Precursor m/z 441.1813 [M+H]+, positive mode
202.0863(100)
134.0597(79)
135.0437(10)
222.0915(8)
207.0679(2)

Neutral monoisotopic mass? 440.1736
Which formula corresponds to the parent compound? C27H24N2O4
Annotated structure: c1(CN2C(=O)C(O)(c3ccc(C)cc3)c3ccccc32)nc(-c2ccc(OC)cc2)oc1C
Instrument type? Orbitrap ID-X
Collision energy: 60% (normalized)
